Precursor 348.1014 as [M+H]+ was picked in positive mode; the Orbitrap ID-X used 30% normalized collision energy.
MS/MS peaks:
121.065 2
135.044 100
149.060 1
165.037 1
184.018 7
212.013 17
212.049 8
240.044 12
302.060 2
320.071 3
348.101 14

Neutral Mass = 347.0940
Precursor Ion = C16H18N3O4S+
Fragments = 240.044 C9H10N3O3S+; 212.013 C7H6N3O3S+; 135.044 C8H7O2+
Diagnostic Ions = 135.044 = methylenedioxybenzyl or methoxybenzoyl
Formula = C16H17N3O4S
Rdbe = 10
Groups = ester, ketone, methoxy, aniline nitrogen, thioether, benzene ring, pyrimidine
Smiles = CCOC(=O)c1cnc(SCC(=O)c2ccc(OC)cc2)nc1N
